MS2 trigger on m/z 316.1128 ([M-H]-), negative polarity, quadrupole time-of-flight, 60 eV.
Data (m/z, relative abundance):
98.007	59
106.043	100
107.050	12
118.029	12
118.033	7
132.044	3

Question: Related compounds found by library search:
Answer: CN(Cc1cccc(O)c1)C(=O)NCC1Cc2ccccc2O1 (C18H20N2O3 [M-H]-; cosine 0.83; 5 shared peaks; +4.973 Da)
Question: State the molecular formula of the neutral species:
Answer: C16H19N3O2S
Question: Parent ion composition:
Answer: C16H18N3O2S-
Question: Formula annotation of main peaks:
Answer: 118.029 C7H4NO-; 107.050 C7H7O-; 98.007 C4H4NS-
Question: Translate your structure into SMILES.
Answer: Cc1csc(CNC(=O)N(Cc2cccc(O)c2)C2CC2)n1
